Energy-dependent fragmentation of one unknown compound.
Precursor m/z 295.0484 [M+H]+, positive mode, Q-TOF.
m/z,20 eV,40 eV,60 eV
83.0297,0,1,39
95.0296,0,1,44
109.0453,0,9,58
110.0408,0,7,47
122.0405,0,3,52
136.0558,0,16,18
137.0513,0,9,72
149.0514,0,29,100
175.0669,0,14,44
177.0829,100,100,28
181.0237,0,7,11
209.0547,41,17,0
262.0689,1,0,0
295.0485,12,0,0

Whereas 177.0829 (C10H10FN2+) is the most intense fragment under gentle conditions, 149.0514 (C8H6FN2+) prevails under harsh ones.
fragments	209.0547 C10H10FN2S+; 181.0237 C8H6FN2S+; 177.0829 C10H10FN2+; 175.0669 C10H8FN2+; 149.0514 C8H6FN2+; 137.0513 C7H6FN2+; 109.0453 C7H6F+
formula	C12H11FN4S2
smiles	s1cnnc1SCc1nc2cc(F)ccc2n1CC
name	1-ethyl-5-fluoro-2-[(1,3,4-thiadiazol-2-ylsulfanyl)methyl]-1H-1,3-benzodiazole
